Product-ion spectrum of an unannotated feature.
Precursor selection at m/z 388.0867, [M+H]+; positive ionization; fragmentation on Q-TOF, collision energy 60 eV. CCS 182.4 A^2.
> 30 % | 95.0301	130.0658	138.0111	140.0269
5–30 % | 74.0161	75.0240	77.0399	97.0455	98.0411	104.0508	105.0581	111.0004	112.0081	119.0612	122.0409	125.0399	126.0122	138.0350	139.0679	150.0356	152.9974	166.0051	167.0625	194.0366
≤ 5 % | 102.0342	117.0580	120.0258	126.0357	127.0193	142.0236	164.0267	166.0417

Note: [M+H]+ assumed; M = 388.0867 - 1.0073 = 387.0794 Da.
Of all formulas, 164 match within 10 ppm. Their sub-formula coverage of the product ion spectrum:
C14H12F3N5O5 +1.0 ppm, 100%
C15H16F3N5S2 -1.3 ppm, 100%
C19H15ClFN3O3 +2.1 ppm, 100%
Candidates C19H15ClFN3O3 and C14H12F3N5O5 explain the spectrum equally; C19H15ClFN3O3 is correct (+2.1 ppm, RDBE 13).
My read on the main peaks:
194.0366 C10H9ClNO+, loss of C9H7FN2O2
166.0417 C9H9ClN+, loss of C10H7FN2O3
166.0051 C8H5ClNO+, loss of C11H11FN2O2
164.0267 C9H7ClN+, loss of C10H9FN2O3
125.0399 C7H6FO+, loss of C12H10ClN3O2
102.0342 C7H4N+, loss of C12H12ClFN2O3
97.0455 C6H6F+, loss of C13H10ClN3O3
95.0301 C6H4F+, loss of C13H12ClN3O3
Product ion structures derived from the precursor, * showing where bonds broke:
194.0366 *C1CC(=O)N(c2ccc(Cl)cc2)C1
125.0399 *COc1cccc(F)c1
97.0455 *c1cccc(F)c1
95.0301 *c1cccc(F)c1
Best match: c1(C2CC(=O)N(c3ccc(Cl)cc3)C2)nc(COc2cccc(F)c2)no1 [C19H15ClFN3O3]
